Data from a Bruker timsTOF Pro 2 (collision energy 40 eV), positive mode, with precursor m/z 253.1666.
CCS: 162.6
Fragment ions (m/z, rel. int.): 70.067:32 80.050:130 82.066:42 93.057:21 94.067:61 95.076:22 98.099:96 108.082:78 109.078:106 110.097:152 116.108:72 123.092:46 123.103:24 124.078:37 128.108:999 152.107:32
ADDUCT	[M+H]+
FORMULA	C12H20N4O2
GROUPS	tertiary amine; morpholine
SMILES	CC1CN(Cc2cn(C3COC3)nn2)CC(C)O1
